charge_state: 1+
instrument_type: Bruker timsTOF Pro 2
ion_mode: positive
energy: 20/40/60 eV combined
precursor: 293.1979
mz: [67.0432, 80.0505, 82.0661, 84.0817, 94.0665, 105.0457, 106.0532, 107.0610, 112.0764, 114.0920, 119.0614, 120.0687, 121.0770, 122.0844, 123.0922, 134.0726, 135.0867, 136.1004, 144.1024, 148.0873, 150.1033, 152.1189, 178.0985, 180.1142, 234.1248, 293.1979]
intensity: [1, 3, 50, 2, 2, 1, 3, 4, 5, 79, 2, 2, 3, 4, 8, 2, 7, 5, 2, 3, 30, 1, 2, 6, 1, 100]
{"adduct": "[M+H]+", "formula": "C15H24N4O2", "rdbe": "6", "name": "(2S,4S)-N-{[2-(dimethylamino)pyridin-4-yl]methyl}-4-methoxy-1-methylpyrrolidine-2-carboxamide", "smiles": "COC1CC(C(=O)NCc2ccnc(N(C)C)c2)N(C)C1"}
